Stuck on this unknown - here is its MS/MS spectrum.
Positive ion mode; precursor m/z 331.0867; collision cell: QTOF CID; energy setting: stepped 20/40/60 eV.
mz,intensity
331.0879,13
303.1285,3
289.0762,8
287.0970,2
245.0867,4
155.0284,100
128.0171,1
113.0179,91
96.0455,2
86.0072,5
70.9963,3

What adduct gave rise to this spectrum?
[M+H]+
Assigned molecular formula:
C15H14N4O3S
2D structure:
c1(-c2ccccc2C)noc(=O)n1Cc1csc(NC(C)=O)n1
Name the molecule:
N-(4-{[3-(2-methylphenyl)-5-oxo-4,5-dihydro-1,2,4-oxadiazol-4-yl]methyl}-1,3-thiazol-2-yl)acetamide
